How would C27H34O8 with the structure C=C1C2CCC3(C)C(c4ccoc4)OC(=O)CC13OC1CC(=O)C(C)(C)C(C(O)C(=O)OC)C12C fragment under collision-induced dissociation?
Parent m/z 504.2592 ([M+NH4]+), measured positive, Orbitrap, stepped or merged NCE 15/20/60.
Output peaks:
data <- data.frame(masses = c(67.0540, 81.0333, 83.0489, 93.0697, 95.0488, 107.0490, 133.0646, 173.0962, 261.1120, 393.1914, 409.2021, 427.2120, 441.2277, 443.2435, 469.2219, 487.2327),
  heights = c(24, 24, 21, 18, 70, 14, 15, 19, 16, 13, 16, 66, 15, 18, 48, 100))
